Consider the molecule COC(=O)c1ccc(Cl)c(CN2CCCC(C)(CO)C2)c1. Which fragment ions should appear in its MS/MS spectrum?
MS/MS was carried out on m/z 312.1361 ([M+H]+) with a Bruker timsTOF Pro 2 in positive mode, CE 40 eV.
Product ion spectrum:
70.0650	3	C4H8N+
98.0967	3	C6H12N+
110.0970	3	C7H12N+
125.0156	7	C7H6Cl+
128.1072	4	C7H14NO+
153.0109	28	C8H6ClO+
165.0665	10
183.0215	100	C9H8ClO2+
294.1252	3	C16H21ClNO2+
312.1358	5	C16H23ClNO3+
Ion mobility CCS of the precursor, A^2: 171.4
